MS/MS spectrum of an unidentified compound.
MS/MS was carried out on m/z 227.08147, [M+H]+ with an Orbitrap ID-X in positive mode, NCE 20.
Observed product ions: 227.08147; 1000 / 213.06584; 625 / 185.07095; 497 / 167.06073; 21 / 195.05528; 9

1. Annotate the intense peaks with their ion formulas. 213.06584 C12H9N2O2+, 185.07095 C11H9N2O+
2. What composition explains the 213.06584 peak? C12H9N2O2+
3. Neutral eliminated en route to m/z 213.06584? CH2
4. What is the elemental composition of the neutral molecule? C13H10N2O2
5. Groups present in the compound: ester, methoxy, benzene ring, pyridine, indole
6. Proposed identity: Methyl 9H-pyrido(3,4-b)indole-1-carboxylate
7. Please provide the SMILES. C(=O)(OC)c1nccc2c1[nH]c1ccccc12
8. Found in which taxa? Picrasma quassioides, Eurycoma longifolia, Ailanthus altissima, Picrasma crenata and others
